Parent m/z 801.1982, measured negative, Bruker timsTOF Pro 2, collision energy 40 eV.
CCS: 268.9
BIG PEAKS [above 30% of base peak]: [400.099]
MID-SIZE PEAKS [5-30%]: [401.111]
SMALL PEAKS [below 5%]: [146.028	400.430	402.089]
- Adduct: [2M-H]-
- Give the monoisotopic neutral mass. 401.1045
- Based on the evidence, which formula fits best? C19H19N3O5S
- Canonical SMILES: CC(C)C(C(=O)Nc1ccc(S(N)(=O)=O)cc1)N1C(=O)c2ccccc2C1=O
